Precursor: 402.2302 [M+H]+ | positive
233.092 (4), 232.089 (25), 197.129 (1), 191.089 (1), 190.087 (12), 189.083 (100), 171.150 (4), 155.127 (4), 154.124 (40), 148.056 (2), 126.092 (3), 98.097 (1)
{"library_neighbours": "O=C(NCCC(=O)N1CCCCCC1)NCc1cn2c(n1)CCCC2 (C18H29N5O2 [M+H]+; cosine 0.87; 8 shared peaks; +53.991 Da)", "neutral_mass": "401.2227", "formula": "C21H28FN5O2", "fragments": "232.089 C12H11FN3O+; 189.083 C11H10FN2+; 171.150 C9H19N2O+; 154.124 C9H16NO+; 126.092 C7H12NO+", "name": "3-[(3-fluorophenyl)(1-methyl-1H-imidazol-2-yl)methyl]-1-[3-(2-oxoazepan-1-yl)propyl]urea", "smiles": "C1CCCC(=O)N(CCCNC(=O)NC(c2cccc(F)c2)c2nccn2C)C1", "instrument": "Bruker timsTOF Pro 2", "collision_energy": "40 eV", "ccs": "194.3"}
